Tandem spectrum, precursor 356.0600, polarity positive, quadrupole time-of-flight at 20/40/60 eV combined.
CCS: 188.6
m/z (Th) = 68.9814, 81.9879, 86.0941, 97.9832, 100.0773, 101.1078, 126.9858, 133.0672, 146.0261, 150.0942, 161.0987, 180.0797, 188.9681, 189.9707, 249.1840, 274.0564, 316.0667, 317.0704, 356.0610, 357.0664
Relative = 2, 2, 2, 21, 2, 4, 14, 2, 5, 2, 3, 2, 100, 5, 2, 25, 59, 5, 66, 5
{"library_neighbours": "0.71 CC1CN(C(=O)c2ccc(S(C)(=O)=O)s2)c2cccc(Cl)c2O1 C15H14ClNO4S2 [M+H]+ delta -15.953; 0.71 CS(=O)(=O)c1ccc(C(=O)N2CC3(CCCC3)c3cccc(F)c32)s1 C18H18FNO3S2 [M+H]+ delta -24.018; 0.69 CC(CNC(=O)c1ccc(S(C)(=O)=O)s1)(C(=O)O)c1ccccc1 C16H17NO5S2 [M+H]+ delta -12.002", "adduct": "[M+Na]+", "candidate_formulas": "C11H19ClF2NO4P (-0.1 ppm), C13H19NO5S2 (+0.9 ppm), C10H12FN5O7 (-3.9 ppm), C11H16N3O7P (-5.4 ppm), C12H12N7O3P (-9.4 ppm); 79 CHNOPSFCl formulas within 10 ppm", "formula": "C13H19NO5S2", "precursor_ion": "C13H19NNaO5S2+", "fragments": "316.0667 C13H18NO4S2+, 274.0564 C11H16NO3S2+, 188.9681 C6H5O3S2+", "rdbe": "5", "groups": "carboxylic acid; amide; sulfone; thiophene", "smiles": "CC(C)CN(CCC(=O)O)C(=O)c1ccc(S(C)(=O)=O)s1"}
